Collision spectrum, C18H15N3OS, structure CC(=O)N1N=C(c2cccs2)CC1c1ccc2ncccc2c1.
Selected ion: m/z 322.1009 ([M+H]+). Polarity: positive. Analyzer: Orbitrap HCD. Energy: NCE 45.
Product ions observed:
mass | 129.057 | 130.065 | 143.073 | 155.060 | 156.081 | 170.084 | 171.092 | 198.078 | 213.102 | 250.068 | 263.064 | 278.075 | 280.090 | 322.100
rel_int | 4 | 3 | 4 | 17 | 23 | 4 | 20 | 3 | 100 | 5 | 6 | 8 | 18 | 32
label | C9H7N+ | C9H8N+ | C10H9N+ | C10H7N2+ | C11H10N+ | C11H10N2+ | C11H11N2+ | C12H10N2O+ | C13H13N2O+ | C16H12NS+ | C16H11N2S+ | C16H12N3S+ | C16H14N3S+ | C18H16N3OS+
